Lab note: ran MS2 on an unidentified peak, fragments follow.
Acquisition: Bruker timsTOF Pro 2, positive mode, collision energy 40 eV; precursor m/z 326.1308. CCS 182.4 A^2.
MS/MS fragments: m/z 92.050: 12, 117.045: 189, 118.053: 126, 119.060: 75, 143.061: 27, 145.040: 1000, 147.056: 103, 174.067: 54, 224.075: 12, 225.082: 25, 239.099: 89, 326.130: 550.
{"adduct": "[M+H]+", "formula": "C18H16FN3O2", "smiles": "O=C(c1ccc2[nH]cnc2c1)N1CCOC(c2ccc(F)cc2)C1"}
